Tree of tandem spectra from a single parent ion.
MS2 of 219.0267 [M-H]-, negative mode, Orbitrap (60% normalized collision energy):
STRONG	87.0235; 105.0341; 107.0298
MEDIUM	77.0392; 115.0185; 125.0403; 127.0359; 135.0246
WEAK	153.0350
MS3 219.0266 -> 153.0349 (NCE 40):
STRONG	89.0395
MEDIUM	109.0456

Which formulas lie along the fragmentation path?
C9H6F3O3- -(CF2O)-> C8H6FO2-
Which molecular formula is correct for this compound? C9H7F3O3. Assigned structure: O=C(O)C(O)c1cccc(C(F)(F)F)c1. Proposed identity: 3-(Trifluoromethyl)mandelic acid.
